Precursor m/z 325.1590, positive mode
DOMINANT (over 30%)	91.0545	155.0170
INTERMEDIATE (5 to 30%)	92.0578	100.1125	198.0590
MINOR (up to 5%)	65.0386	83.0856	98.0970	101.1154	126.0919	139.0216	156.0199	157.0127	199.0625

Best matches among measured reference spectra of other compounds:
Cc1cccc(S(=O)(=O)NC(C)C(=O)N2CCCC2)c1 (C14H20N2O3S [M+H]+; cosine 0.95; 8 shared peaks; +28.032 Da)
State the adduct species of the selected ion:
[M+H]+
Which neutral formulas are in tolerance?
C16H24N2O3S (+3.0 ppm), C8H20F4N6O3 (-4.9 ppm), C17H25O4P (+8.3 ppm), C15H23F3O4 (-9.6 ppm); 39 CHNOPSFCl formulas within 10 ppm
Which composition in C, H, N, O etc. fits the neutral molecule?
C16H24N2O3S
Fragment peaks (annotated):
198.0590 C9H12NO2S+; 155.0170 C7H7O2S+; 100.1125 C6H14N+; 91.0545 C7H7+
Please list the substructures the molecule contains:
amide, sulfonamide, benzene ring, piperidine
Output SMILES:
Cc1cccc(S(=O)(=O)NC(C)C(=O)N2CCCCC2C)c1
Identify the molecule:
3-methyl-N-[1-(2-methylpiperidin-1-yl)-1-oxopropan-2-yl]benzene-1-sulfonamide
Instrument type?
Bruker timsTOF Pro 2
CE:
40 eV
CCS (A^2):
175.7
